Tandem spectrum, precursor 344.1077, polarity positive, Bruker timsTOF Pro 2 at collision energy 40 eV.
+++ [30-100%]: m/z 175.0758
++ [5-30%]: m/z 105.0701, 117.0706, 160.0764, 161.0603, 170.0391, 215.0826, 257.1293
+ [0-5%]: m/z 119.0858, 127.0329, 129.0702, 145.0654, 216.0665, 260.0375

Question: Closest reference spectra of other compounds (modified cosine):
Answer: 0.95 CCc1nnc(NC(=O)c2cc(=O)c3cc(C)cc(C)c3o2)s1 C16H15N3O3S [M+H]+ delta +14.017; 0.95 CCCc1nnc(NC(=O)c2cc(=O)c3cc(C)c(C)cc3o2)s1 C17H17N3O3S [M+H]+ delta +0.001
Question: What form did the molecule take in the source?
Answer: [M+H]+
Question: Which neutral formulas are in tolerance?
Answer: C10H17N9OS2 (+2.0 ppm), C17H17N3O3S (+4.0 ppm), C16H16F3NO4 (-7.9 ppm), C11H19ClF5NO3 (+8.9 ppm); 75 CHNOPSFCl formulas within 10 ppm
Question: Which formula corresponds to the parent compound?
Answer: C17H17N3O3S
Question: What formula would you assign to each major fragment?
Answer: 175.0758 C11H11O2+; 170.0391 C6H8N3OS+; 161.0603 C10H9O2+; 160.0764 C10H10NO+; 117.0706 C9H9+
Question: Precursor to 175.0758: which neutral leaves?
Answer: C6H7N3OS
Question: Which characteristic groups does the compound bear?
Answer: amide, benzene ring
Question: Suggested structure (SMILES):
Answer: CCCc1nnc(NC(=O)c2cc(=O)c3cc(C)cc(C)c3o2)s1
